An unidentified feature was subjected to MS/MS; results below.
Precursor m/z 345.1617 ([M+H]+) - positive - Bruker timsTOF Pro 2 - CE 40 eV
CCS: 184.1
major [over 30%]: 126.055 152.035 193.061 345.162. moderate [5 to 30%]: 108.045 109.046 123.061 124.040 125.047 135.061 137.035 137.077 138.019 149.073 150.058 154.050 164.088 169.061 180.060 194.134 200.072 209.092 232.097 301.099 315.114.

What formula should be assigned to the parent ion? C19H22FN2O3+. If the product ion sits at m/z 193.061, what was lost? C10H13F. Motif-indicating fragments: 109.046 = fluorobenzyl. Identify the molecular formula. C19H21FN2O3. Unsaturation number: 10. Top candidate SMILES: Fc1ccc(C(C)(C)C2(NC(=O)c3c[nH]c(=O)cc3OC)CC2)cc1.
